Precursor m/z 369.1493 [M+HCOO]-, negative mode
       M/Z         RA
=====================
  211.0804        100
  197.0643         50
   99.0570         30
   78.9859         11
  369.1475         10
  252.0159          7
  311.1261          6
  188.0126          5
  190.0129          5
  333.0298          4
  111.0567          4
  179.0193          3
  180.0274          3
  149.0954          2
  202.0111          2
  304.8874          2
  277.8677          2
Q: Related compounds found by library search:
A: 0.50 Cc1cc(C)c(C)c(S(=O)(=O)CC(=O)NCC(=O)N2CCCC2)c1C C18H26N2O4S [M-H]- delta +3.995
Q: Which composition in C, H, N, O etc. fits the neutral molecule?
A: C16H24N2O3S
Q: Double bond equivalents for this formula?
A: 6
Q: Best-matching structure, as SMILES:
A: C=CCNC(=O)NCCS(=O)(=O)c1ccc(C(C)(C)C)cc1
Q: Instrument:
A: Bruker timsTOF Pro 2
Q: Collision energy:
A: 20/40/60 eV combined
Q: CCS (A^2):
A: 182.3
